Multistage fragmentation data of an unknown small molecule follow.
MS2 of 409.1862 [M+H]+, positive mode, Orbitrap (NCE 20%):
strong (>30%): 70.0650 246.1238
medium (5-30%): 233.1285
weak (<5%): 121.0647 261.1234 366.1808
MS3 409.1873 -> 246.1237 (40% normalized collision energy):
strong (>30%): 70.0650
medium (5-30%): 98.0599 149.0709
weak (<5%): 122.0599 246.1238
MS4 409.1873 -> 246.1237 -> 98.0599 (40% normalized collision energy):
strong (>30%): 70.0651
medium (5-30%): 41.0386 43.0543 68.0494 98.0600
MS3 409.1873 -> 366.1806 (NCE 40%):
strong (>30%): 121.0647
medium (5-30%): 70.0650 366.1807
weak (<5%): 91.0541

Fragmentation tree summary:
C22H25N4O4+ -(C9H9NO2)-> C13H16N3O2+ -(C8H8N2O)-> C5H8NO+
C22H25N4O4+ -(CHNO)-> C21H24N3O3+
- What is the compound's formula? C22H24N4O4
- Identify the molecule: 2-[3-(4-METHOXYPHENYL)-1,2,4-OXADIAZOL-5-YL]-N-[(3-METHOXYPHENYL)METHYL]PYRROLIDINE-1-CARBOXAMIDE
- Report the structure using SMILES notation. COc1ccc(-c2noc(C3CCCN3C(=O)NCc3cccc(OC)c3)n2)cc1
